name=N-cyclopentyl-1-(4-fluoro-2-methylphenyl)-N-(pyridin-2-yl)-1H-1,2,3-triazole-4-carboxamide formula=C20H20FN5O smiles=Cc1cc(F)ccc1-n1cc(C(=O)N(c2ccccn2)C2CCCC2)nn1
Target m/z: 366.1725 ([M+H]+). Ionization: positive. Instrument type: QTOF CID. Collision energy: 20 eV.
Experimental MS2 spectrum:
135.056 : 3, 270.104 : 100, 298.111 : 8, 338.167 : 10, 366.173 : 7
